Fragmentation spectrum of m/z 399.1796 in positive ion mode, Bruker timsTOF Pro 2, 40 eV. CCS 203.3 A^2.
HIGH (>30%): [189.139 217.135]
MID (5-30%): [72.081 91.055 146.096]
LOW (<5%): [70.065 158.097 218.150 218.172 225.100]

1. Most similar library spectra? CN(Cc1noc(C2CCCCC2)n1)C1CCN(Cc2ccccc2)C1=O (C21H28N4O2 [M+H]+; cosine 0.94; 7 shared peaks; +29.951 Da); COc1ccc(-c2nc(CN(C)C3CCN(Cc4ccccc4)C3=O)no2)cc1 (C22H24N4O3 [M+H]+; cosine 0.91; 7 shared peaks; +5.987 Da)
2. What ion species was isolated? [M+Na]+
3. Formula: C22H24N4O2
4. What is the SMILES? Cc1ccccc1-c1nc(CN(C)C2CCN(Cc3ccccc3)C2=O)no1
5. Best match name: 1-benzyl-3-[methyl({[5-(2-methylphenyl)-1,2,4-oxadiazol-3-yl]methyl})amino]pyrrolidin-2-one
